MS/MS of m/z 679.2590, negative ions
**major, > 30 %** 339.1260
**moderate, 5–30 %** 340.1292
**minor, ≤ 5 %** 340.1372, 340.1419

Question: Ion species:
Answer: [2M-H]-
Question: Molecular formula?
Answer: C18H17FN4O2
Question: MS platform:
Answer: Bruker timsTOF Pro 2
Question: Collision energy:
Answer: 20 eV
Question: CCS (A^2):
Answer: 248.6
